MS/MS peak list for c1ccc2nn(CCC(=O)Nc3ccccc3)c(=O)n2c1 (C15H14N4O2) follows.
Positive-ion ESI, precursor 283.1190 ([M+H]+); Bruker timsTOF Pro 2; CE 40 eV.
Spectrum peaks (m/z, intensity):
Intense:
136.051
Moderate:
148.051	130.066
Faint:
148.076	94.066	94.053	93.045	78.034
